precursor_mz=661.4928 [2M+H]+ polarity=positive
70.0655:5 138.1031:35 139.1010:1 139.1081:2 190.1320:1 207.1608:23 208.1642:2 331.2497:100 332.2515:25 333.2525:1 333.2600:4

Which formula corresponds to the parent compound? C19H30N4O. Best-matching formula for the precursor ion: C38H61N8O2+. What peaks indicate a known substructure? 70.0655 = pyrrolinium (proline/pyrrolidine immonium). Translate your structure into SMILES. O=C(CCC1CCCC1)N1CCCC1c1nnc2n1CCCCC2. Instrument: Bruker timsTOF Pro 2. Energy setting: 60 eV. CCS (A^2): 263.0.
